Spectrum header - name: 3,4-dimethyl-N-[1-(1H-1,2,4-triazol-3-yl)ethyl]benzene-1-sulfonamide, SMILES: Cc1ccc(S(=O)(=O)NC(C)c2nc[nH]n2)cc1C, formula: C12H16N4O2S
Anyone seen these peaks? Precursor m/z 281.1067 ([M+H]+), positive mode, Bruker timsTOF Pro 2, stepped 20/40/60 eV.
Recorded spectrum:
77.039 : 7 "C6H5+", 79.054 : 6, 96.056 : 100 "C4H6N3+", 103.055 : 4 "C8H7+", 105.070 : 18 "C8H9+", 169.033 : 6 "C8H9O2S+", 186.059 : 3 "C8H12NO2S+", 281.108 : 4 "C12H17N4O2S+"
